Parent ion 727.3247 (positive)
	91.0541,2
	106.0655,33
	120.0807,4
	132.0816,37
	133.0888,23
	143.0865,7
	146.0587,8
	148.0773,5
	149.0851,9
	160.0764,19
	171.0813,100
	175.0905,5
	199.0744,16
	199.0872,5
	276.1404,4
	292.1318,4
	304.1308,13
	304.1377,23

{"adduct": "[2M+H]+", "neutral_mass": "363.1583", "formula": "C21H21N3O3", "precursor_ion": "C42H43N6O6+", "fragments": "276.1404 C19H18NO+; 171.0813 C12H11O+; 160.0764 C10H10NO+; 148.0773 C9H10NO+; 143.0865 C11H11+; 133.0888 C9H11N+; 132.0816 C9H10N+; 106.0655 C7H8N+", "smiles": "CC(Oc1cccc2ccccc12)C(=O)Nc1ccc(CNC(N)=O)cc1", "instrument": "Bruker timsTOF Pro 2", "collision_energy": "60 eV", "ccs": "259.4"}
